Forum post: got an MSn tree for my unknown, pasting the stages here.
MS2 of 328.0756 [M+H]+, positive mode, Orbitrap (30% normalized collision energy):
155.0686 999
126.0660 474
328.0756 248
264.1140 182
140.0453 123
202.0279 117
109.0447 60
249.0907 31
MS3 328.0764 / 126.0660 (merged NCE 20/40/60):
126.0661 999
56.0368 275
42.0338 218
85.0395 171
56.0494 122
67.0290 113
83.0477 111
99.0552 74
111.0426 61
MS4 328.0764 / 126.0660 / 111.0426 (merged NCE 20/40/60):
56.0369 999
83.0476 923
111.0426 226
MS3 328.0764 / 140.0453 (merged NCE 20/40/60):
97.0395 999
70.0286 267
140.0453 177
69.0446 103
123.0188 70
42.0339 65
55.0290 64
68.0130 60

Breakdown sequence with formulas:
C13H15FN3O4S+, minus C8H7FO3S gives C5H8N3O+, minus CH3 gives C4H5N3O+
C13H15FN3O4S+, minus C8H9FO2S gives C5H6N3O2+
{"formula": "C13H14FN3O4S", "smiles": "c1ccc(F)c(CS(=O)(=O)Nc2cnc(OC)nc2OC)c1"}
